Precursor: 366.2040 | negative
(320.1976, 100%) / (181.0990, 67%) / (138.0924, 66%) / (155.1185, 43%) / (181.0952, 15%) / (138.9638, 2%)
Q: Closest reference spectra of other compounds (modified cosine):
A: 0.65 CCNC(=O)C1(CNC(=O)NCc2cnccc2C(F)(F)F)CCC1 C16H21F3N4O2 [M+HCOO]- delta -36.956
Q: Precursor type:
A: [M+HCOO]-
Q: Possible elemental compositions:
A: C17H27N3O3 (+1.7 ppm), C14H28FN3O4 (-1.8 ppm), C15H29F2N3S (+2.4 ppm), C15H26F3N3O (+9.3 ppm), C12H25F2N7O (-9.6 ppm); 15 CHNOPSFCl formulas within 10 ppm
Q: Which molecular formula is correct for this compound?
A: C17H27N3O3
Q: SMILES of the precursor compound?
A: Cc1cc(C(C)NC(=O)NCCC(=O)NC2CCCC2)c(C)o1
Q: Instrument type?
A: Bruker timsTOF Pro 2
Q: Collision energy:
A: 20 eV
Q: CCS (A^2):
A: 190.7
